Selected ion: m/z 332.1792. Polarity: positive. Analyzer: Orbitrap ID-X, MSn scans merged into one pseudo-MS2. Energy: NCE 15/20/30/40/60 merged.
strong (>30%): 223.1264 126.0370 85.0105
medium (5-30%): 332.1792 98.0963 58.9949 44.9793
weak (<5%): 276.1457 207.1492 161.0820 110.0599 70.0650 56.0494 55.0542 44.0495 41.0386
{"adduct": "[M+H]+", "candidate_formulas": "C18H25N3OS (+0.3 ppm), C13H20F3N7 (-3.9 ppm), C9H26ClN7O4 (-4.7 ppm); 19 CHNOPSFCl formulas within 5 ppm", "formula": "C18H25N3OS", "fragments": "223.1264 C12H19N2S+; 126.0370 C6H8NS+; 98.0963 C6H12N+; 44.0495 C2H6N+; 41.0386 C3H5+", "smiles": "Cc1cc(OCC2CCCN(Cc3sc(C)nc3C)C2)ccn1", "name": "4-({1-[(2,4-dimethyl-1,3-thiazol-5-yl)methyl]piperidin-3-yl}methoxy)-2-methylpyridine"}
